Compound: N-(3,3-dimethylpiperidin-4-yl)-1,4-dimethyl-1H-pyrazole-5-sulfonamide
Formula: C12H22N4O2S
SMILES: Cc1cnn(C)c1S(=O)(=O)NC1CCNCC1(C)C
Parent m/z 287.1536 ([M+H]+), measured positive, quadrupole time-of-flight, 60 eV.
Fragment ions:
strong (>30%): 83.0863 112.1129 70.0659
medium (5-30%): 96.0813 68.0507 82.0649 97.0766 95.0863 95.0616
weak (<5%): 79.0552 176.0489 91.0541 80.0636 77.0399 110.0967 159.0164
CCS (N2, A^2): 167.3
